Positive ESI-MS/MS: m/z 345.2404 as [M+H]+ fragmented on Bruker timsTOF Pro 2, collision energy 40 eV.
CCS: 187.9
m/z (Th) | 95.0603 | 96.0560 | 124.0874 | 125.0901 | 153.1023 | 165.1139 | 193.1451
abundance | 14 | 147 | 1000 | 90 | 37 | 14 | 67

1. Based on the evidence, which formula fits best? C18H28N6O
2. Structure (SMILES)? CCn1nc(C)c(CN2CCC(Oc3ccnc(CN(C)C)c3)C2)n1
3. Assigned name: {[4-({1-[(2-ethyl-5-methyl-2H-1,2,3-triazol-4-yl)methyl]pyrrolidin-3-yl}oxy)pyridin-2-yl]methyl}dimethylamine
